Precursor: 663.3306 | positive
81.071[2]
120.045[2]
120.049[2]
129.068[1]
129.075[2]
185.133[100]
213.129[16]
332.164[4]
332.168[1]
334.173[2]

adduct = [2M+H]+
formula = C19H25NO2S
fragments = 185.133 C14H17+
groups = amide, benzene ring
smiles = O=C(N1CCS(=O)CC1)C1(Cc2ccccc2)CC2CCC1C2
instrument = Bruker timsTOF Pro 2
collision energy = 40 eV
ccs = 260.0
